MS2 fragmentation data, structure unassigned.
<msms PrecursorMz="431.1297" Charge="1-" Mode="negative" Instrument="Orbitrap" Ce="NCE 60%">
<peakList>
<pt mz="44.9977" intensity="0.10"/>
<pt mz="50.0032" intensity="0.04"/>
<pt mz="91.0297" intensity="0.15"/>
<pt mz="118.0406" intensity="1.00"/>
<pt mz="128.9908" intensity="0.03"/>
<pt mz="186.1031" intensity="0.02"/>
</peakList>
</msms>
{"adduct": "[M+HCOO]-", "formula": "C20H20ClFN4O", "smiles": "CC(NC(=O)C1CCN(c2ccc(C#N)cn2)CC1)c1ccc(Cl)c(F)c1"}
